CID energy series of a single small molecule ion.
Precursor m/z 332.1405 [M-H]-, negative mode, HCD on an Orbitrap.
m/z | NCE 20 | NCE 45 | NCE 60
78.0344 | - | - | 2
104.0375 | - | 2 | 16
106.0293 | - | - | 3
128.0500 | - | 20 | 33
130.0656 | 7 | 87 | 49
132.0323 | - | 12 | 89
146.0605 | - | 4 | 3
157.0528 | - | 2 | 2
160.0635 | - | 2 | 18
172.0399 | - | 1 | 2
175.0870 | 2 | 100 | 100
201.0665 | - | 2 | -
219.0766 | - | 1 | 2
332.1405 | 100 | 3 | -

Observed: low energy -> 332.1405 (C20H18N3O2-) base peak; high energy -> 175.0870 (C10H11N2O-) base peak.
1. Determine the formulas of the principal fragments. 175.0870 C10H11N2O-; 160.0635 C9H8N2O-; 132.0323 C7H4N2O-; 130.0656 C9H8N-; 128.0500 C9H6N-; 104.0375 C6H4N2-
2. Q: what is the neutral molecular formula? C20H19N3O2
3. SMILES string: CC(C)c1nc2cc(NC(=O)Cc3c[nH]c4ccccc34)ccc2o1
